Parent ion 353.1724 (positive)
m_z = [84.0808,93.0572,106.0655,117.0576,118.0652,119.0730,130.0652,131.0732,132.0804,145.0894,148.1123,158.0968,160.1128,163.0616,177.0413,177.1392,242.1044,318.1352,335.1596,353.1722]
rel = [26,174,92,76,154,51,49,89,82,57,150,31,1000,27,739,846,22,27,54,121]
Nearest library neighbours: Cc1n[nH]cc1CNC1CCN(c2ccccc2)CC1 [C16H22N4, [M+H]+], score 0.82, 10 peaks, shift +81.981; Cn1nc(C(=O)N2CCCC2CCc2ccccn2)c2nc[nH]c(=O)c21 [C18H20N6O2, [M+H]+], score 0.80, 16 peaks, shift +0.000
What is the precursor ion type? [M+H]+
Molecular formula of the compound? C18H20N6O2
Formula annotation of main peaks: 177.1392 C11H17N2+; 177.0413 C7H5N4O2+; 160.1128 C11H14N+
Number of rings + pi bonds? 12
Name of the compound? 6-methyl-3-[(2S)-2-[2-(pyridin-2-yl)ethyl]pyrrolidine-1-carbonyl]-1H,6H,7H-pyrazolo[4,3-d]pyrimidin-7-one
Annotation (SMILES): Cn1cnc2c(C(=O)N3CCCC3CCc3ccccn3)n[nH]c2c1=O
Instrument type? Bruker timsTOF Pro 2
CE: 40 eV
Collision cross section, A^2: 186.9
